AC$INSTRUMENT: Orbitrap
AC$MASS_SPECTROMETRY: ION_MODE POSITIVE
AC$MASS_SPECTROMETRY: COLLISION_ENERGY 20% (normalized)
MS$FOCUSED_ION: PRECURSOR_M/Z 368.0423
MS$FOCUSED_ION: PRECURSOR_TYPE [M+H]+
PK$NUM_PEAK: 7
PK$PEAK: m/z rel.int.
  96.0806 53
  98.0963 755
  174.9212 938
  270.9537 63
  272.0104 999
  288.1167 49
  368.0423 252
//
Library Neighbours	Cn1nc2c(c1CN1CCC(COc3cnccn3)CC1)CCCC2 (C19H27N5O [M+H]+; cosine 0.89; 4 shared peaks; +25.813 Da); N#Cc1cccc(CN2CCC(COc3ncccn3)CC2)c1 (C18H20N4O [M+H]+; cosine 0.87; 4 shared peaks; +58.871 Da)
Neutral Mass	367.0354
Formula	C15H18BrN3OS
Precursor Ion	C15H19BrN3OS+
Smiles	Brc1ccc(CN2CCCC(COc3ncccn3)C2)s1
